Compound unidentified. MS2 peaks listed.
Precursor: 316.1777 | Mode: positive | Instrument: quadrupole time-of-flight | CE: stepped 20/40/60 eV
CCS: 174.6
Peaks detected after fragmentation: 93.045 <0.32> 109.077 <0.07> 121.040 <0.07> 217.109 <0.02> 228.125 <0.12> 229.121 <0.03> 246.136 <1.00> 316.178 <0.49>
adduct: [M+H]+
formula: C16H21N5O2
smiles: Cc1cnc(C(=O)N2CCCC(c3noc(C(C)C)n3)C2)cn1
name: 2-methyl-5-{3-[5-(propan-2-yl)-1,2,4-oxadiazol-3-yl]piperidine-1-carbonyl}pyrazine
